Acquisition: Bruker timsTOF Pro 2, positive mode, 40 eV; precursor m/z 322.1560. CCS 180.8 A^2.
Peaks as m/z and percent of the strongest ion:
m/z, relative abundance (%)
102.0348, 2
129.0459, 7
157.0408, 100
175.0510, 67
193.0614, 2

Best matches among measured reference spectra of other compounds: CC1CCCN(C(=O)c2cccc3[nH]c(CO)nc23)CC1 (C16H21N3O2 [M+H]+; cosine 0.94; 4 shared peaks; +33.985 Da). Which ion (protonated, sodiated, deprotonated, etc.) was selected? [M+H]+. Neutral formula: C19H19N3O2. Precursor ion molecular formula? C19H20N3O2+. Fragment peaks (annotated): 175.0510 C9H7N2O2+; 157.0408 C9H5N2O+; 129.0459 C8H5N2+. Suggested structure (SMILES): OCc1nc2c(C(=O)N3CCC(c4ccccc4)C3)cccc2[nH]1.
